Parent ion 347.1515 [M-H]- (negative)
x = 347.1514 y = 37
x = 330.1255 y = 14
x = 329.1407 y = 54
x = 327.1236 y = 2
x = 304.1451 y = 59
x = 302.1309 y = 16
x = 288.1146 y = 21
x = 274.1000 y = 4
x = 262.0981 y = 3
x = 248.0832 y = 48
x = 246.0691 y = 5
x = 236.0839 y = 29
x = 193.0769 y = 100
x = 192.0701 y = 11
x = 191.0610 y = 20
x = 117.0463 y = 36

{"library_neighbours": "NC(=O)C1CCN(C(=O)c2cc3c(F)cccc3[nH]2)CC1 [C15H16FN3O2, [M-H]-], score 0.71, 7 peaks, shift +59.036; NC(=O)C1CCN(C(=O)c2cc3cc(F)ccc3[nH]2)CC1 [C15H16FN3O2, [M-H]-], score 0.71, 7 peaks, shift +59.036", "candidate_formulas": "C20H20N4O2 (+0.4 ppm), C14H26Cl2N6 (-2.4 ppm), C16H16N10 (+8.1 ppm), C10H23F3N6O2S (+9.3 ppm); 60 CHNOPSFCl formulas within 10 ppm", "formula": "C20H20N4O2", "fragments": "329.1407 C20H17N4O-, 304.1451 C19H18N3O-, 193.0769 C13H9N2-", "rdbe": "13", "groups": "amide; aniline nitrogen; nitrile; benzene ring; pyrrolidine", "smiles": "N#Cc1ccc(Nc2cccc(C(=O)N3CCC(CC(N)=O)C3)c2)cc1", "instrument": "Bruker timsTOF Pro 2", "collision_energy": "40 eV", "ccs": "198.2"}
